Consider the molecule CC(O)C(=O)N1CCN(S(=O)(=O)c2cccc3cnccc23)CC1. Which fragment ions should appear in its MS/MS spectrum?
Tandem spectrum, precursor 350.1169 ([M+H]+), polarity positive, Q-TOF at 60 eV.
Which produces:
intense, above 30% of base peak: 129.058 [C9H7N+]
moderate, 5-30%: 146.061	128.050 [C9H6N+]	102.047	85.076 [C4H9N2+]
faint, below 5%: 118.065	117.058	103.054
Collision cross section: 171.3
